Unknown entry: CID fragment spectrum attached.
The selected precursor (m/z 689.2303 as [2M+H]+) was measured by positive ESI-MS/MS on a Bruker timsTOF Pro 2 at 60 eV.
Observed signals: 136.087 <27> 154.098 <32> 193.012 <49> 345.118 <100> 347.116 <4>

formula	C17H17FN4OS
smiles	C(=O)(NC1CCc2nnc(C)n2C1)c1sc2cccc(F)c2c1C
